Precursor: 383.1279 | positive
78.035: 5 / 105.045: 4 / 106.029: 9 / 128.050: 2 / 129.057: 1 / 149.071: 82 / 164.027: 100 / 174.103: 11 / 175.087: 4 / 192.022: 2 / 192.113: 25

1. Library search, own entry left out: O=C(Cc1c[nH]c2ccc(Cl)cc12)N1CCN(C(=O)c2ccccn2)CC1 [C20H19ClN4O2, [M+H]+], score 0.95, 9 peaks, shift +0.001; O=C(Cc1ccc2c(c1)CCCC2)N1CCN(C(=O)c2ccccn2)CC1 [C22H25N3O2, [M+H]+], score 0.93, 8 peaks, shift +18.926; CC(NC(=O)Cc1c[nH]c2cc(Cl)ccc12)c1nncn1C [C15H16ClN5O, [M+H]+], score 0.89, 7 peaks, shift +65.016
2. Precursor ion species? [M+H]+
3. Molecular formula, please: C20H19ClN4O2
4. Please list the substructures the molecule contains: amide; benzene ring; pyridine; indole; piperazine; aryl chloride
5. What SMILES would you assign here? O=C(Cc1c[nH]c2cccc(Cl)c12)N1CCN(C(=O)c2ccccn2)CC1
6. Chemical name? 2-(4-chloro-1H-indol-3-yl)-1-[4-(pyridine-2-carbonyl)piperazin-1-yl]ethan-1-one
7. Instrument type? Bruker timsTOF Pro 2
8. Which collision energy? 40 eV
9. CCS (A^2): 180.8
